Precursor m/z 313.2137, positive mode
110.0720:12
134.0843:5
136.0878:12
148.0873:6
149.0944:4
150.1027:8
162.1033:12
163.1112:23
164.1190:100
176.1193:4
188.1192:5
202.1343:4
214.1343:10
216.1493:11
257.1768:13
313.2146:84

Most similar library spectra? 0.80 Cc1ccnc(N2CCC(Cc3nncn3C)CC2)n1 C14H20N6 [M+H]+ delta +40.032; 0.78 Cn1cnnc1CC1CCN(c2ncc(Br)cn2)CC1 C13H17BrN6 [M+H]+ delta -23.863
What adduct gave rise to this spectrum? [M+H]+
Formulas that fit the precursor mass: C17H24N6 (+0.6 ppm), C9H28N8O2S (+2.7 ppm), C11H26F2N6O2 (-6.7 ppm), C21H28O2 (-8.0 ppm), C17H29FN2S (+9.2 ppm); 17 CHNOPSFCl formulas within 10 ppm
Best-fit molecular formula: C17H24N6
Deduced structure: Cc1cc(N2CCC(Cc3nncn3C)CC2)nc(C2CC2)n1
Compound: 2-cyclopropyl-4-methyl-6-{4-[(4-methyl-4H-1,2,4-triazol-3-yl)methyl]piperidin-1-yl}pyrimidine
Instrument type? Bruker timsTOF Pro 2
CE: 40 eV
Collision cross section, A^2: 171.8
